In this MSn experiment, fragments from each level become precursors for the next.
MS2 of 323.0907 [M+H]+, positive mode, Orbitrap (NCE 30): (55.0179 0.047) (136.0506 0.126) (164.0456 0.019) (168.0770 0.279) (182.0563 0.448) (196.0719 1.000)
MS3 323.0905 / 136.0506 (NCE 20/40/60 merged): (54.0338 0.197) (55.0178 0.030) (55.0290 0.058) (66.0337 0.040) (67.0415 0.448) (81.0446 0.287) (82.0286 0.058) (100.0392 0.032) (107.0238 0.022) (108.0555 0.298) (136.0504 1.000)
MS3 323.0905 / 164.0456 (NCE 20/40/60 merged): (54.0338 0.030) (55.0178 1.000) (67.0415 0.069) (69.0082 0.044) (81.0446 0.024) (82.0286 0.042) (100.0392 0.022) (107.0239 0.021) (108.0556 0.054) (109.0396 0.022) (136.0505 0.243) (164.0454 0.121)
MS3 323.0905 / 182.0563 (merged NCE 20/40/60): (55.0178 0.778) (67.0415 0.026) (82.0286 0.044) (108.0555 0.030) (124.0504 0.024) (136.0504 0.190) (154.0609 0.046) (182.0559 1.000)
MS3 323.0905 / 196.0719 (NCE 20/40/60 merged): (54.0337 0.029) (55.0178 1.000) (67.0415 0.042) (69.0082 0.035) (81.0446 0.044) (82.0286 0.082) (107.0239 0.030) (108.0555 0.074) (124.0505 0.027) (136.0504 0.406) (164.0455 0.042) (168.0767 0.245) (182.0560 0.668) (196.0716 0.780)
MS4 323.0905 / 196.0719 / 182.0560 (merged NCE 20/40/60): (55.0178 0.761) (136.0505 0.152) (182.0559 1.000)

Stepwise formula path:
C14H16ClN4O3+, minus C8H10ClNO2 gives C6H6N3O+
C14H16ClN4O3+, minus C7H10ClNO gives C7H6N3O2+
C14H16ClN4O3+, minus C7H8ClN gives C7H8N3O3+
C14H16ClN4O3+, minus C6H6ClN gives C8H10N3O3+, minus CH2 gives C7H8N3O3+
formula	C14H15ClN4O3
name	2-[2-AMINO-4-(METHOXYMETHYL)-6-OXO-1,6-DIHYDROPYRIMIDIN-1-YL]-N-(4-CHLOROPHENYL)ACETAMIDE
smiles	COCc1cc(=O)n(CC(=O)Nc2ccc(Cl)cc2)c(N)n1
